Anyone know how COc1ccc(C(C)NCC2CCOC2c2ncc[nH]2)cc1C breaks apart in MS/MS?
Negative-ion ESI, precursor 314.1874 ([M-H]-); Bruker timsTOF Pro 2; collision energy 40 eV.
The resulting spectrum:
major | 107.0618
moderate | 148.0772, 117.0462, 132.0478, 133.0791
minor | 268.1448, 106.0533, 314.1870, 106.0678
